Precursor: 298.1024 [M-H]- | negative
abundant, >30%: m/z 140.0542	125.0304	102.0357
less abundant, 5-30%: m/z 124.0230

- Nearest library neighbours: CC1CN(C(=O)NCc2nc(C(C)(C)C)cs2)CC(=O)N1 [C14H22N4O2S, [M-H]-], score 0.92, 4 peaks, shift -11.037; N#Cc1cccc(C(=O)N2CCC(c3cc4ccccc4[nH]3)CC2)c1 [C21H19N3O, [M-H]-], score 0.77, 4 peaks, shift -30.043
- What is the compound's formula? C16H17N3OS
- Top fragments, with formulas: 140.0542 C7H10NS-; 125.0304 C6H7NS-; 124.0230 C6H6NS-; 102.0357 C7H4N-
- Please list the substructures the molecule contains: amide, nitrile, benzene ring, thiazole
- Give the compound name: N-[(4-tert-butyl-1,3-thiazol-2-yl)methyl]-4-cyanobenzamide
- Putative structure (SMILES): CC(C)(C)c1csc(CNC(=O)c2ccc(C#N)cc2)n1
- Instrument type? Bruker timsTOF Pro 2
- Energy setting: 40 eV
- CCS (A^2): 180.1
